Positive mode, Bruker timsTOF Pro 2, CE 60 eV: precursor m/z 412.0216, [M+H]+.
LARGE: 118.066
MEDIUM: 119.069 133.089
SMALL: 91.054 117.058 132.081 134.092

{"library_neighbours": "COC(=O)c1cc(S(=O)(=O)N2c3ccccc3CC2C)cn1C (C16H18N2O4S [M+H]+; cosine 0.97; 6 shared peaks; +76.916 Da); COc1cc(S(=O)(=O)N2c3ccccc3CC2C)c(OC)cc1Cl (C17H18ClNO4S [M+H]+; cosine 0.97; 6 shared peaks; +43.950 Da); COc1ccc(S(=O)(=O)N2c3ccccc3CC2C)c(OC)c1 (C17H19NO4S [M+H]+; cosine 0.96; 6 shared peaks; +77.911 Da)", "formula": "C17H18BrNO4S", "diagnostic_ions": "91.054 = benzyl/tropylium", "smiles": "COc1cc(S(=O)(=O)N2c3ccccc3CC2C)c(OC)cc1Br"}
